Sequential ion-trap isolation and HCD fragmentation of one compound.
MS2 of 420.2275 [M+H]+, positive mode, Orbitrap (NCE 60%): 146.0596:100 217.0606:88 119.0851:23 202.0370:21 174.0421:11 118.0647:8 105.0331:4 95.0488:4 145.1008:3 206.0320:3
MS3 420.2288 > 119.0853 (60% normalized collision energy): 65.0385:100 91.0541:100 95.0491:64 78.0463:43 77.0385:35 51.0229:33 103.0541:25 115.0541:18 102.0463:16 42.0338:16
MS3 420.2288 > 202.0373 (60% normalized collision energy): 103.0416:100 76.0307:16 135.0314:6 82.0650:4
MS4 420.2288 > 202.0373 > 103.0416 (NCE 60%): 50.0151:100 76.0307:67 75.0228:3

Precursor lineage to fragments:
C25H30N3O3+ -(C16H19N3O3)-> C9H11+
C25H30N3O3+ -(C15H24N)-> C10H6N2O3+ -(C3HNO3)-> C7H5N+
1. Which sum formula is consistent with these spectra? C25H29N3O3
2. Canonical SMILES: Cc1ccc(CC2CCN(C(=O)c3ccc(C4(C)NC(=O)NC4=O)cc3)CC2)cc1C
